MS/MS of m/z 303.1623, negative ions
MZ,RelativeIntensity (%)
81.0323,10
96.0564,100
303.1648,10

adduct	[M-H]-
candidate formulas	C16H21FN4O (-1.2 ppm), C9H18F2N10 (+3.9 ppm), C11H24N6O2S (+4.7 ppm), C13H25ClN4O2 (+9.8 ppm); 20 CHNOPSFCl formulas within 10 ppm
formula	C16H21FN4O
smiles	CC(C)C(Cc1ccc(F)cc1)NC(=O)Nc1ccnn1C
instrument	Bruker timsTOF Pro 2
collision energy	20 eV
ccs	182.7
